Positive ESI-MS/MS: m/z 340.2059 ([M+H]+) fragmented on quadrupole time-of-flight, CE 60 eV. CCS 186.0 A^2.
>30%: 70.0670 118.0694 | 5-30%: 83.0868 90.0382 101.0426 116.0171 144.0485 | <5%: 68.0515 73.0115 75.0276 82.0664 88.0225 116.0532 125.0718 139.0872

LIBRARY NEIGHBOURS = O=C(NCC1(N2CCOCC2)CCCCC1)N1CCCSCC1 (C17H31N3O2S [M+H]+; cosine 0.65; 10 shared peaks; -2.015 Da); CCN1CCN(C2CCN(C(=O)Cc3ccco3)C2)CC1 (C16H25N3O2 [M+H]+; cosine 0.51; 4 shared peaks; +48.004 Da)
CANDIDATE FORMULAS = C15H23F2N7 (+1.0 ppm), C17H29N3O2S (+1.7 ppm), C15H34NO3PS (-3.2 ppm), C22H26FNO (-3.6 ppm), C19H27F2NO2 (-7.0 ppm); 27 CHNOPSFCl formulas within 10 ppm
FORMULA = C17H29N3O2S
DIAGNOSTIC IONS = 70.0670 = pyrrolinium (proline/pyrrolidine immonium)
GROUPS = amide, urea, thioether, pyrrolidine
SMILES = O=C(C1CCCN1C(=O)NC1CCCCC1)N1CCCSCC1
